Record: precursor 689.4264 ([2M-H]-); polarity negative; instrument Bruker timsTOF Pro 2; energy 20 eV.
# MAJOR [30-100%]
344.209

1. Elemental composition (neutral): C18H27N5O2
